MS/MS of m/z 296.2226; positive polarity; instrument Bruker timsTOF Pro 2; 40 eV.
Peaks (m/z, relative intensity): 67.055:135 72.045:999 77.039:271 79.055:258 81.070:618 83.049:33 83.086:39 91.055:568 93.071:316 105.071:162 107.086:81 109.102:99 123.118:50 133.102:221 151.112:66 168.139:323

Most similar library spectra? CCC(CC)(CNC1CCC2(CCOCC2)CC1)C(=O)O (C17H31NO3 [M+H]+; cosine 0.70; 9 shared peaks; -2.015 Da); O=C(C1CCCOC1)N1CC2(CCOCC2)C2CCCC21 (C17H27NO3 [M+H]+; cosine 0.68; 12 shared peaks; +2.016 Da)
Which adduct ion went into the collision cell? [M+H]+
Predicted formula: C17H29NO3
Major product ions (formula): 168.139 C10H18NO+, 93.071 C7H9+, 91.055 C7H7+, 81.070 C6H9+, 72.045 C3H6NO+
Canonical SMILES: C1CCCCC1C1CC1C(=O)NC1(CCO)CCOCC1
